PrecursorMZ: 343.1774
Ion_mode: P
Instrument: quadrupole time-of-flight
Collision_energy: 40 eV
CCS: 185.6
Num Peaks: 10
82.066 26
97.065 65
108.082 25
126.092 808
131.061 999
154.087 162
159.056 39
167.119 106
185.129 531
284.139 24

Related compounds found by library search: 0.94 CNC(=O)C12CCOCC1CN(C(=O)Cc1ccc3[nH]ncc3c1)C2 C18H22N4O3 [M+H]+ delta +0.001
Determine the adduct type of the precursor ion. [M+H]+
Neutral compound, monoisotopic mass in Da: 342.1692
Formulas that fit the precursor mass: C16H27N2O4P (-2.1 ppm), C18H22N4O3 (+2.7 ppm), C13H28FN2O5P (-5.4 ppm); 47 CHNOPSFCl formulas within 10 ppm
Anyone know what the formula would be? C18H22N4O3
Ion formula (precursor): C18H23N4O3+
Major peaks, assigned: 185.129 C9H17N2O2+, 167.119 C9H15N2O+, 154.087 C8H12NO2+, 131.061 C8H7N2+, 126.092 C7H12NO+
Report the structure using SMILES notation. CNC(=O)C12CCOCC1CN(C(=O)Cc1ccc3cn[nH]c3c1)C2
